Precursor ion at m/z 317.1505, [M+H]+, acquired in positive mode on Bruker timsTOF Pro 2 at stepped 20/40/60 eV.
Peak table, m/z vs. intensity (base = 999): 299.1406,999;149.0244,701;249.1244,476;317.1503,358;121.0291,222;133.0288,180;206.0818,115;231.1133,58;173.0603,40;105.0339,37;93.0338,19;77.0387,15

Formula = C17H20N2O4
Smiles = O=C(O)c1cccc(C(=O)N2CCCN(C(=O)C3CC3)CC2)c1
